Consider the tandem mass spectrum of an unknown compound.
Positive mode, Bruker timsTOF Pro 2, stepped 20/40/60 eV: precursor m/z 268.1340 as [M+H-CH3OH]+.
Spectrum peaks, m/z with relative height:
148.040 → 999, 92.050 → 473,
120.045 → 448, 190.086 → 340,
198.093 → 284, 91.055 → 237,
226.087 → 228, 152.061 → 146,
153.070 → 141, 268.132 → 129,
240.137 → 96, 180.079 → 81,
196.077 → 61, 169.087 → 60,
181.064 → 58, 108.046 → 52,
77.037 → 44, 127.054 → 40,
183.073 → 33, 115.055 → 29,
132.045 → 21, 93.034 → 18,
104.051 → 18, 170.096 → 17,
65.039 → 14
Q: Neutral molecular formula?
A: C18H21NO3
Q: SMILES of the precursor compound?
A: CCCOc1ccccc1NC(=O)C(OC)c1ccccc1
